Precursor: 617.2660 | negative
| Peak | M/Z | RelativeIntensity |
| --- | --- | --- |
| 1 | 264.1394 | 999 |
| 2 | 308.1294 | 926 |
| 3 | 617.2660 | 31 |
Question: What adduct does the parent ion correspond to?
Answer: [2M-H]-
Question: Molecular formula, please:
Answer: C19H19NO3
Question: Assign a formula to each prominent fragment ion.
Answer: 308.1294 C19H18NO3-, 264.1394 C18H18NO-
Question: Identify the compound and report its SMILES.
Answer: CC(C(=O)O)c1cccc(NC(=O)c2cccc3c2CCC3)c1
Question: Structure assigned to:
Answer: 2-[3-(2,3-dihydro-1H-indene-4-amido)phenyl]propanoic acid
Question: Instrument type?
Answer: Bruker timsTOF Pro 2
Question: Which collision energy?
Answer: 20 eV
Question: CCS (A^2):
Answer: 241.2
